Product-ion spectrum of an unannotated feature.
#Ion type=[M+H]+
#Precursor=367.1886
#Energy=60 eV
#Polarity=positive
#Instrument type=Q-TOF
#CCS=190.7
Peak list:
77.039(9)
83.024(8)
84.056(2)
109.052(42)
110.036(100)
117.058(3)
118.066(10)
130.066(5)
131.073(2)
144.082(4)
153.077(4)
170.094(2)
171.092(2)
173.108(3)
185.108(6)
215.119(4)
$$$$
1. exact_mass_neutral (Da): 366.1804
2. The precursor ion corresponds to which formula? C19H23N6O2+
3. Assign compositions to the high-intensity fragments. 215.119 C13H15N2O+, 185.108 C12H13N2+, 153.077 C6H9N4O+, 110.036 C4H4N3O+, 109.052 C4H5N4+, 77.039 C6H5+
4. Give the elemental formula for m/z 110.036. C4H4N3O+
5. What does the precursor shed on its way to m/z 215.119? C6H8N4O
6. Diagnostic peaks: 77.039 = phenyl
7. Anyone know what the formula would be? C19H22N6O2
8. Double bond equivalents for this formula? 12
9. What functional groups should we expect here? amide; benzene ring; morpholine; pyrazole
10. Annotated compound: 3-(3,5-dimethyl-1-phenyl-1H-pyrazol-4-yl)-4-(1-methyl-1H-1,2,4-triazole-3-carbonyl)morpholine
11. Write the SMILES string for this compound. Cc1nn(-c2ccccc2)c(C)c1C1COCCN1C(=O)c1ncn(C)n1
